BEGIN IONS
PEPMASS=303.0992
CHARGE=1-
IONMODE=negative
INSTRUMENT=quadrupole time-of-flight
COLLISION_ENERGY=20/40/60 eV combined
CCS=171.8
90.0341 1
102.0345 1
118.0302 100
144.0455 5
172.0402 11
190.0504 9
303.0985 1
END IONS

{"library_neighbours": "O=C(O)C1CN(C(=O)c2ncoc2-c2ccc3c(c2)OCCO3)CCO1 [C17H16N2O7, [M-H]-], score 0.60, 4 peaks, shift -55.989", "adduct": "[M-H]-", "neutral_mass": "304.1059", "formula": "C15H16N2O5", "fragments": "190.0504 C10H8NO3-; 172.0402 C10H6NO2-; 118.0302 C7H4NO-", "smiles": "CC(Oc1cccc(C#N)c1)C(=O)N1CCOCC1C(=O)O"}
